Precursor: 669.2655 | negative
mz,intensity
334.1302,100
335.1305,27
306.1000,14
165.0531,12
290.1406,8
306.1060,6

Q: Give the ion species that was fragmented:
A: [2M-H]-
Q: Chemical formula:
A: C17H21NO6
Q: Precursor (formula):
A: C34H41N2O12-
Q: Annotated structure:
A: COc1cc(C(=O)NC2CCC(C(=O)O)CC2)cc2c1OCCO2
Q: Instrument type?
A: Bruker timsTOF Pro 2
Q: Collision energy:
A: 60 eV
Q: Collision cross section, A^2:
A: 249.1
